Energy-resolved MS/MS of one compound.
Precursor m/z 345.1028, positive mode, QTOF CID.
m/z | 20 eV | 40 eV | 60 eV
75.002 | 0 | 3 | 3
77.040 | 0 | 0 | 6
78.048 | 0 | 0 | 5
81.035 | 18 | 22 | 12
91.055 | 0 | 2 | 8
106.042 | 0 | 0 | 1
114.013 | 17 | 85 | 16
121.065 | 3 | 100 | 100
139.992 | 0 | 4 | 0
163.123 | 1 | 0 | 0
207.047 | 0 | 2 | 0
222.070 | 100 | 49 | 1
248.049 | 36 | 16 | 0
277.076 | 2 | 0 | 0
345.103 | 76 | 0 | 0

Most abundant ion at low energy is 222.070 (C10H12N3OS+); at high energy it is 121.065 (C8H9O+).
adduct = [M+H]+
fragments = 248.049 C11H10N3O2S+, 222.070 C10H12N3OS+, 121.065 C8H9O+, 114.013 C3H4N3S+, 81.035 C5H5O+
formula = C16H16N4O3S
name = 1-[(furan-2-yl)methyl]-3-{5-[(4-methoxyphenyl)methyl]-1,3,4-thiadiazol-2-yl}urea
smiles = COc1ccc(Cc2nnc(NC(=O)NCc3ccco3)s2)cc1
